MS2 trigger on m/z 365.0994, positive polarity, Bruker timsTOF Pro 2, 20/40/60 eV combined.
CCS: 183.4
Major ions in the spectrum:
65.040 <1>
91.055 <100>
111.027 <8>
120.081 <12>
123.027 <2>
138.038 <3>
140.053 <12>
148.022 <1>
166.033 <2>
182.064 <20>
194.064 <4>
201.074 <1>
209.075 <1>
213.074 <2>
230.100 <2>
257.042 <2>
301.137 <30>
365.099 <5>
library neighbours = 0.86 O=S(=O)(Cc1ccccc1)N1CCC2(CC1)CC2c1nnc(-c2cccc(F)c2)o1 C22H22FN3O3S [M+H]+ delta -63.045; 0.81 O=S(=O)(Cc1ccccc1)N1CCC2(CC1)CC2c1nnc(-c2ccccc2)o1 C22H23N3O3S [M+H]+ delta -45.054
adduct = [M+H]+
candidate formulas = C16H20Cl2F2N2O (+0.1 ppm), C14H21FN2O4S2 (-1.5 ppm), C17H20N2O3S2 (+1.6 ppm), C25H13FO2 (+5.9 ppm), C21H16O6 (-7.0 ppm); 137 CHNOPSFCl formulas within 10 ppm
formula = C17H20N2O3S2
fragments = 182.064 C9H12NOS+; 140.053 C7H10NS+; 91.055 C7H7+
smiles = O=C(CCNS(=O)(=O)Cc1ccccc1)N1CCc2sccc2C1
